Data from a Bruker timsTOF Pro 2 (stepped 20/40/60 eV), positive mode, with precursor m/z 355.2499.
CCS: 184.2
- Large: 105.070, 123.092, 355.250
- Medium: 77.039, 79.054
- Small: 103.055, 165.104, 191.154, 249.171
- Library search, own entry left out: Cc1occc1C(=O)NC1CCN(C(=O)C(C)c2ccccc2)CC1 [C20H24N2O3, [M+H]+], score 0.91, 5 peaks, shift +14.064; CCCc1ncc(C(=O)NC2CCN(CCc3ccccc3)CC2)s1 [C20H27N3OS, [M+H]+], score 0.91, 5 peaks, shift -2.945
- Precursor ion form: [M+H]+
- Possible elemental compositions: C21H30N4O (+1.9 ppm), C17H35FO6 (+2.4 ppm), C21H38S2 (+3.2 ppm), C20H34O5 (+5.6 ppm); 23 CHNOPSFCl formulas within 10 ppm
- Empirical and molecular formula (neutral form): C21H30N4O
- What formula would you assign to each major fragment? 123.092 C7H11N2+, 105.070 C8H9+, 77.039 C6H5+
- Fingerprint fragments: 77.039 = phenyl
- Write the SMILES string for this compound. Cc1ccccc1CN1CCN(C(=O)CCc2c(C)nn(C)c2C)CC1
